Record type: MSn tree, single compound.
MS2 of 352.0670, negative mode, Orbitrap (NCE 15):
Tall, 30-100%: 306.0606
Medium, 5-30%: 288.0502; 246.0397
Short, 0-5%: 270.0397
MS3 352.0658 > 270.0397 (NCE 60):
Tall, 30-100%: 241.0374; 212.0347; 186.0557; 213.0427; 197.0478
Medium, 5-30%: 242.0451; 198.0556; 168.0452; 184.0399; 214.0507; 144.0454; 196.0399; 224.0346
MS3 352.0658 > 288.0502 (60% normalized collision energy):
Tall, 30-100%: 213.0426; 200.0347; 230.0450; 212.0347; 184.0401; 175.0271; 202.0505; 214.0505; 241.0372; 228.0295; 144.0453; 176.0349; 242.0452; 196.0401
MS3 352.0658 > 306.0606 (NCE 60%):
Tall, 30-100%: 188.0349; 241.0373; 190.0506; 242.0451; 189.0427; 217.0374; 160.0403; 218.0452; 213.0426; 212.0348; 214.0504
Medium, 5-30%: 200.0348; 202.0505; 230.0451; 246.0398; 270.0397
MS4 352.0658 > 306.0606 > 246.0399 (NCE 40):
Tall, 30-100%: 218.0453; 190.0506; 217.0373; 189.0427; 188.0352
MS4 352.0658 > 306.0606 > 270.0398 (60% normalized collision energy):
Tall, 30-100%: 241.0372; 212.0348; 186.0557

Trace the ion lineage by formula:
C15H14NO9- -(CH6O4)-> C14H8NO5-
C15H14NO9- -(CH4O3)-> C14H10NO6-
C15H14NO9- -(CH2O2)-> C14H12NO7- -(C2H4O2)-> C12H8NO5-
C15H14NO9- -(CH2O2)-> C14H12NO7- -(H4O2)-> C14H8NO5-
What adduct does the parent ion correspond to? [M+HCOO]-. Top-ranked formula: C14H13NO7. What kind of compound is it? Benzoquinolines. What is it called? Narciclasine. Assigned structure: O=C1NC2C(=CC(O)C(O)C2O)c2cc3c(c(O)c21)OCO3.
